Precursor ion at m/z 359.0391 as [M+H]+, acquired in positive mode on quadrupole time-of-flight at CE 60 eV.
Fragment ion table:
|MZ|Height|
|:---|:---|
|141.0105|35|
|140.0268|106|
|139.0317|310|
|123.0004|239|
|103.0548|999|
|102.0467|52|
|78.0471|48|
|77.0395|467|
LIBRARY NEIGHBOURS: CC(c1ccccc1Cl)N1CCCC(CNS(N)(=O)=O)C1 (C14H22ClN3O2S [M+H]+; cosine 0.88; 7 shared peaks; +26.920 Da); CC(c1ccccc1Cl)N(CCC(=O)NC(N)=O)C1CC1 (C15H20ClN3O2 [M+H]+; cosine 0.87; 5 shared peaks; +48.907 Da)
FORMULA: C15H16Cl2N2O2S
DIAGNOSTIC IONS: 77.0395 = phenyl
SMILES: CC(NCc1ccc(S(N)(=O)=O)c(Cl)c1)c1cccc(Cl)c1
